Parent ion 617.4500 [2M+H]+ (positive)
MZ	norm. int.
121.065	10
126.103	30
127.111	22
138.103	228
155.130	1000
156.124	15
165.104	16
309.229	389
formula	C16H28N4O2
fragments	309.229 C16H29N4O2+, 155.130 C7H15N4+, 138.103 C7H12N3+
smiles	CC(C)c1nnc(CNC(=O)C2CCCOC2C(C)C)n1C
name	N-{[4-methyl-5-(propan-2-yl)-4H-1,2,4-triazol-3-yl]methyl}-2-(propan-2-yl)oxane-3-carboxamide
instrument	Bruker timsTOF Pro 2
collision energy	60 eV
ccs	246.9
